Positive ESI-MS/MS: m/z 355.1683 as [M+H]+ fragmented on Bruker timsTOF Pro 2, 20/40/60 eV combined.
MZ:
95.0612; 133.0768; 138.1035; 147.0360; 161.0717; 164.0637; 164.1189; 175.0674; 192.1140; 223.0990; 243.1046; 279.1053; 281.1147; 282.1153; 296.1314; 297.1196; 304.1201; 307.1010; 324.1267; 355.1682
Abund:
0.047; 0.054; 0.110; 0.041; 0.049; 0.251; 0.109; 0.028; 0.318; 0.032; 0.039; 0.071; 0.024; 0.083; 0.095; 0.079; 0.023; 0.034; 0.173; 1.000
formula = C18H19FN6O
smiles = C1(=O)CCC(Nc2ncnc3cccc(F)c23)C(c2ccnn2C)N1C
